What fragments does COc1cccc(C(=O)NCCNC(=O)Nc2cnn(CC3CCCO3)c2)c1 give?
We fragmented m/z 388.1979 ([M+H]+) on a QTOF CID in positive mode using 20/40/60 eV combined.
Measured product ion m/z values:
77.0389 13, 84.0559 4, 85.0652 5, 92.0263 5, 107.0500 28,
135.0450 100, 168.1142 99, 178.0870 38, 194.0927 6, 195.1132 17,
221.0927 17, 237.1346 4, 388.1990 15
Ion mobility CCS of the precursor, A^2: 202.1
